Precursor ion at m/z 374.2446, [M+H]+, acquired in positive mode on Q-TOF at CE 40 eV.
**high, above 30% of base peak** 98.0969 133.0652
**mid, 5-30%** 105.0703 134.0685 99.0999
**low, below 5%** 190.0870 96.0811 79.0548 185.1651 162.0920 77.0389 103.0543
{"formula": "C21H31N3O3", "smiles": "Cc1cc(C)cc(C(=O)NCC(=O)N2CCC(CN3CCOCC3)CC2)c1"}
